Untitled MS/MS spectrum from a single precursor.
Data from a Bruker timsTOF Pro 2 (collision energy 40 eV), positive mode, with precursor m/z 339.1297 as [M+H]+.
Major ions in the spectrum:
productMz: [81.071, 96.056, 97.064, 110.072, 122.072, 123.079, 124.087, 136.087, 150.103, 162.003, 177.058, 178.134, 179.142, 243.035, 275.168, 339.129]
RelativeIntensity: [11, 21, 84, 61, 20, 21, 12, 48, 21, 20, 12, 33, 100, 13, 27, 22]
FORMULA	C15H19FN4O2S
SMILES	c1(S(=O)(=O)Nc2cc(C3CCCCCC3)[nH]n2)cncc(F)c1
